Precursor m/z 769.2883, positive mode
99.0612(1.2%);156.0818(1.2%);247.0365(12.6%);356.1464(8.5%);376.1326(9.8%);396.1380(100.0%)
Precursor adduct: [2M+Na]+
Deduce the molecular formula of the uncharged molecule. C21H21F2NO3
Connectivity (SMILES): CN(C(=O)c1ccccc1-c1ccccc1C(=O)O)C1CCC(F)(F)CC1
Exam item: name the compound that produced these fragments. 2'-[(4,4-difluorocyclohexyl)(methyl)carbamoyl]-[1,1'-biphenyl]-2-carboxylic acid
MS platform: Bruker timsTOF Pro 2
Collision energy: 60 eV
CCS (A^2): 267.1
